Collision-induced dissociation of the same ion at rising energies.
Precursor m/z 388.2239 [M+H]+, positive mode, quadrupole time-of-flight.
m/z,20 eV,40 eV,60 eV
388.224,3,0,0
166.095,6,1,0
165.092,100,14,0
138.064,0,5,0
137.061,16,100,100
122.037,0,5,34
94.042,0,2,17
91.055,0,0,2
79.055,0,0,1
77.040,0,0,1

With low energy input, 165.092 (C10H13O2+) is the prominent product ion; with high energy input, 137.061 (C8H9O2+) is.
Question: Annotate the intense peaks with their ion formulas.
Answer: 165.092 C10H13O2+; 137.061 C8H9O2+
Question: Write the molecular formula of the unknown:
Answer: C21H29N3O4
Question: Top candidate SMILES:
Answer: CCOc1ccc(CN2CCC(OC)(c3nc(C4CC4)no3)CC2)cc1OC
Question: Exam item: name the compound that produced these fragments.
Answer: 4-(3-cyclopropyl-1,2,4-oxadiazol-5-yl)-1-[(4-ethoxy-3-methoxyphenyl)methyl]-4-methoxypiperidine
